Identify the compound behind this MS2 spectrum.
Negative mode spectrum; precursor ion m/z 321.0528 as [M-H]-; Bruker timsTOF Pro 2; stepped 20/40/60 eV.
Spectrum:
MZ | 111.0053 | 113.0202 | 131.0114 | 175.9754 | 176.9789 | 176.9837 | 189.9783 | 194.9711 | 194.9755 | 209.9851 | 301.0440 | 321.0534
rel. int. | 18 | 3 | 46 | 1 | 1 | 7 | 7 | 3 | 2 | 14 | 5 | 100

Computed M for [M-H]-: 321.0528 + 1.0073 = 322.0601
Taking C12H13F3N2O3S from the 95 candidates at 10 ppm (+0.6 ppm error, RDBE 6).
Reading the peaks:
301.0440 C12H11F2N2O3S-, loss of hydrogen fluoride (FH)
209.9851 C6H3F3NO2S-, loss of C6H9NO
189.9783 C6H2F2NO2S-, loss of C6H10FNO
131.0114 C6H2F3-, loss of C6H10N2O3S
113.0202 C6H3F2-, loss of C6H9FN2O3S
111.0053 C6HF2-, loss of C6H11FN2O3S
Which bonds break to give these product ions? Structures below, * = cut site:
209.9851 *NS(=O)(=O)c1ccc(F)c(F)c1F
131.0114 *c1ccc(F)c(F)c1F
Solution: 2,3,4-trifluoro-N-(2-oxoazepan-3-yl)benzene-1-sulfonamide (C12H13F3N2O3S), SMILES c1cc(S(=O)(=O)NC2CCCCNC2=O)c(F)c(F)c1F.
